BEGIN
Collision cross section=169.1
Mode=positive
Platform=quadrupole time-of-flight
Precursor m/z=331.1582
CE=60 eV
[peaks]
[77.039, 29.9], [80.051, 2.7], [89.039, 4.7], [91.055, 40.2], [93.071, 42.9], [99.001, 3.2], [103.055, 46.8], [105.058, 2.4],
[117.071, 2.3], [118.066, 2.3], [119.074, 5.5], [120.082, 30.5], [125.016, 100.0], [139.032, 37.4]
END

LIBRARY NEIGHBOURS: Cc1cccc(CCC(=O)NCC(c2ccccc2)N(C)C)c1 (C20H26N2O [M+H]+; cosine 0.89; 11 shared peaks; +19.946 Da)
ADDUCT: [M+H]+
CANDIDATE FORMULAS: C19H23ClN2O (+3.1 ppm), C12H26O10 (-5.1 ppm), C22H19FN2 (-7.0 ppm), C11H24F2N4O3S (-8.5 ppm); 47 CHNOPSFCl formulas within 10 ppm
FORMULA: C19H23ClN2O
FRAGMENTS: 139.032 C8H8Cl+, 125.016 C7H6Cl+, 120.082 C8H10N+, 119.074 C8H9N+, 103.055 C8H7+, 93.071 C7H9+, 91.055 C7H7+, 77.039 C6H5+
NAME: 3-(4-chlorophenyl)-N-({4-[(dimethylamino)methyl]phenyl}methyl)propanamide
SMILES: CN(C)Cc1ccc(CNC(=O)CCc2ccc(Cl)cc2)cc1
